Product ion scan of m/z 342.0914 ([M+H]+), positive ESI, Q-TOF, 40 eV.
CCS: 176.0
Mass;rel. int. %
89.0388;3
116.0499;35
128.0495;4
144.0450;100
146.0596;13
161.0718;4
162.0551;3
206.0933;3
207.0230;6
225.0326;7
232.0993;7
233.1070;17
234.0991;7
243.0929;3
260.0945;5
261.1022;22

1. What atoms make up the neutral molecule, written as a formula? C17H15N3O3S
2. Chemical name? 1-(indolizine-2-carbonyl)-2,3-dihydro-1H-indole-6-sulfonamide
3. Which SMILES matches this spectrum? NS(=O)(=O)c1ccc2c(c1)N(C(=O)c1cc3ccccn3c1)CC2
